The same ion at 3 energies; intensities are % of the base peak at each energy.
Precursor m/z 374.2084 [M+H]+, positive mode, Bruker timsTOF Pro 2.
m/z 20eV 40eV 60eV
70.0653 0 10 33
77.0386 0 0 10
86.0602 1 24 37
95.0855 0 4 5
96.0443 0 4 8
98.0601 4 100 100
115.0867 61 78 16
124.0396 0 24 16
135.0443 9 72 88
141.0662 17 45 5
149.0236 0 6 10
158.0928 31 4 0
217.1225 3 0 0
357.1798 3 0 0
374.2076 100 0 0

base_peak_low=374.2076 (C20H28N3O4+); base_peak_high=98.0601 (C5H8NO+)
{"formula": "C20H27N3O4", "smiles": "NC(=O)C1CCN(C(=O)NCC2(c3ccc4c(c3)OCO4)CCCCC2)C1"}
